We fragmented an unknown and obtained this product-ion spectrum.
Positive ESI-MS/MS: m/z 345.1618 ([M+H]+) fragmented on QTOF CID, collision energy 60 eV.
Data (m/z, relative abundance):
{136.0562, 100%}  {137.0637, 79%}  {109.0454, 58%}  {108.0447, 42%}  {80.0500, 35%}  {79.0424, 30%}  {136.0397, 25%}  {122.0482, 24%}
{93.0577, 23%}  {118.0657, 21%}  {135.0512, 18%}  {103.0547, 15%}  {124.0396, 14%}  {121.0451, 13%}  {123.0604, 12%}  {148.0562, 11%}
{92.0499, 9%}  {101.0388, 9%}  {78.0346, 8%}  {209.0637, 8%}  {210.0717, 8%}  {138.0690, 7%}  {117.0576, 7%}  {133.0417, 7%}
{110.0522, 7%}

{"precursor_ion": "C19H22FN2O3+", "formula": "C19H21FN2O3", "rdbe": "10", "smiles": "C(=O)(O)c1cccnc1CN1CC(c2cccc(F)c2)OCC1(C)C", "name": "2-{[2-(3-fluorophenyl)-5,5-dimethylmorpholin-4-yl]methyl}pyridine-3-carboxylic acid"}
